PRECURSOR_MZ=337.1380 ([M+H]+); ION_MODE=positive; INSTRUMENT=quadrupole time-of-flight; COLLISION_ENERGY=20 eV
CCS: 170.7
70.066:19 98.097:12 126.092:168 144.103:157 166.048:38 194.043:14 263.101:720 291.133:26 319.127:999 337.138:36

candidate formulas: C14H25ClF4S (+1.7 ppm), C14H19F3N2O4 (+3.1 ppm), C11H24Cl2F2N4O (+3.6 ppm), C14H25O7P (-9.1 ppm); 65 CHNOPSFCl formulas within 10 ppm
formula: C14H19F3N2O4
fragments: 319.127 C14H18F3N2O3+; 263.101 C11H14F3N2O2+; 126.092 C7H12NO+
groups: carboxylic acid; amide; lactam; trifluoromethyl
smiles: CC(CN(C(=O)C1CC(=O)N(CC(F)(F)F)C1)C1CC1)C(=O)O
